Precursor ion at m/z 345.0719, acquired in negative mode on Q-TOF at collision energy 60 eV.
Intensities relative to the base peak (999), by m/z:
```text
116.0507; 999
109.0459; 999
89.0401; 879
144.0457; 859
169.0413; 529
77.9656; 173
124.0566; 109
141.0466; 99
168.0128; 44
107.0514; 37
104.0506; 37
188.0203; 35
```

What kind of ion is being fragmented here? [M-H]-. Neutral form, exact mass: 346.0787. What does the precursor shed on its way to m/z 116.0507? C9H8FNO3S. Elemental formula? C17H15FN2O3S. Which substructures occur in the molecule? sulfonamide, benzene ring, pyridine, aryl fluoride. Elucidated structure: c1(=O)cc(CNS(=O)(=O)c2cc(C)ccc2F)c2ccccc2[nH]1.
